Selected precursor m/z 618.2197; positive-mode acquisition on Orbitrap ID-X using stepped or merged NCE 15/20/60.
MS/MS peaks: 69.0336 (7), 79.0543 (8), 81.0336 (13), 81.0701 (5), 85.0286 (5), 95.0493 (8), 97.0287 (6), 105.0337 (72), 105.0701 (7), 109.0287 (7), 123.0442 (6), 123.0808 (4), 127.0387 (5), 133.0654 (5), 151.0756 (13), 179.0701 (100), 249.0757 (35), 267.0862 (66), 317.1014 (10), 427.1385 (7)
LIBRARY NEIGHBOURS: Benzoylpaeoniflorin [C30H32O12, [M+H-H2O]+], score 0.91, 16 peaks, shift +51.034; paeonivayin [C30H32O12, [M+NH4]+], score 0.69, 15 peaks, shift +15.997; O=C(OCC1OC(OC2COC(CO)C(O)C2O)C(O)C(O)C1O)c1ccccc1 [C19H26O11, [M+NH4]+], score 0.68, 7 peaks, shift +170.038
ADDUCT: [M+NH4]+
FORMULA: C30H32O13
CLASS: Prenol lipids
NAME: Benzoyloxypaeoniflorin
SMILES: CC12CC3(O)OC(O1)C1(COC(=O)c4ccc(O)cc4)C3CC21OC1OC(COC(=O)c2ccccc2)C(O)C(O)C1O
